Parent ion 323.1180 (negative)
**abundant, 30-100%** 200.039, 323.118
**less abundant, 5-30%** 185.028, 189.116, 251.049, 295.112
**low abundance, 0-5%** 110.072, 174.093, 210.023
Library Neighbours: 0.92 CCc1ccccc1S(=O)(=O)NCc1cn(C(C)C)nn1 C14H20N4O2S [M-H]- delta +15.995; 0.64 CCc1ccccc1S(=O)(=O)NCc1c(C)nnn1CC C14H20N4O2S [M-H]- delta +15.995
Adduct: [M-H]-
Formula: C14H20N4O3S
Fragments: 200.039 C8H10NO3S-, 185.028 C8H9O3S-
Smiles: COc1ccc(S(=O)(=O)NCc2cn(C(C)C)nn2)c(C)c1
Instrument: Bruker timsTOF Pro 2
Collision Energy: 20 eV
Ccs: 179.4
